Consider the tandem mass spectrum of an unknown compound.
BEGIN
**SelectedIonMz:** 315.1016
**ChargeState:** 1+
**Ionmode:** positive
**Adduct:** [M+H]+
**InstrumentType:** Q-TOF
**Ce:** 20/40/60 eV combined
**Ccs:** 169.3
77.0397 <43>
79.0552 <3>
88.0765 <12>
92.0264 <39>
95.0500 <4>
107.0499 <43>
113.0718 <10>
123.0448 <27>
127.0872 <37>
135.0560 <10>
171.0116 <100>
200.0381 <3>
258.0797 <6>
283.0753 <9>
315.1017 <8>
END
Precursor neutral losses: CH4O (methanol) to 283.0753
Which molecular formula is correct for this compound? C13H18N2O5S
Any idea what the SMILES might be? COCCN1CN(S(=O)(=O)c2ccc(OC)cc2)CC1=O
